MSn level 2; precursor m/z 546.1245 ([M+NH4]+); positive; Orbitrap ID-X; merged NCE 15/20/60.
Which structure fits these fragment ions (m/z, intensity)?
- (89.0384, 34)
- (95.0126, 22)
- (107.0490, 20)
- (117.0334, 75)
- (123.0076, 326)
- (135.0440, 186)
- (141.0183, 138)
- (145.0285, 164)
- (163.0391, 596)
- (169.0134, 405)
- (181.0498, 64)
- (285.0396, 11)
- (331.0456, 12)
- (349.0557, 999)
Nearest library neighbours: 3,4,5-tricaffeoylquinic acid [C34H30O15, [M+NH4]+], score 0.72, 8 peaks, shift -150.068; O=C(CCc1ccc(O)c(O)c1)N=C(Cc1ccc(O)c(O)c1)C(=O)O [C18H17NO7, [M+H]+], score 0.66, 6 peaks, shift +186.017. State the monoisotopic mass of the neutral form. 528.0904. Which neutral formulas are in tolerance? C25H20O13 (+0.5 ppm), C14H24F3N4O10PS (+0.7 ppm), C21H28Cl2F6S2 (-1.3 ppm), C15H26F2N2O12S2 (+2.2 ppm), C33H18FO4P (-3.8 ppm); 340 CHNOPSFCl formulas within 5 ppm. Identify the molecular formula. C25H20O13. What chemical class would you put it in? Tetracarboxylic acids and derivatives. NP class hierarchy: Shikimates and Phenylpropanoids > Phenylpropanoids (C6-C3). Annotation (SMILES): O=C(C=Cc1ccc(O)c(O)c1)OC1C=C(C(=O)O)OC(C(=O)O)C1OC(=O)C=Cc1ccc(O)c(O)c1. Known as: (2S,3R,4R)-3,4-bis[[(E)-3-(3,4-dihydroxyphenyl)prop-2-enoyl]oxy]-3,4-dihydro-2H-pyran-2,6-dicarboxylic acid.
